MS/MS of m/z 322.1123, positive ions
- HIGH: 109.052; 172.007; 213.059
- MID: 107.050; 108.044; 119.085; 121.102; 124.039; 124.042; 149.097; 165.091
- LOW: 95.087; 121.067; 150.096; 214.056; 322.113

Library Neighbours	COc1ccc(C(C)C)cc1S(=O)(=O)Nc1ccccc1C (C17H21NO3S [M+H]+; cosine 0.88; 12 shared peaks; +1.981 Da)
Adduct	[M+H]+
Formula	C16H19NO4S
Fragments	213.059 C10H13O3S+; 172.007 C6H6NO3S+; 109.052 C6H7NO+; 108.044 C6H6NO+; 107.050 C7H7O+
Smiles	COc1ccc(C(C)C)cc1S(=O)(=O)Nc1cccc(O)c1
Name	N-(3-hydroxyphenyl)-2-methoxy-5-(propan-2-yl)benzene-1-sulfonamide
Instrument	Bruker timsTOF Pro 2
Collision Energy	20 eV
Ccs	173.8
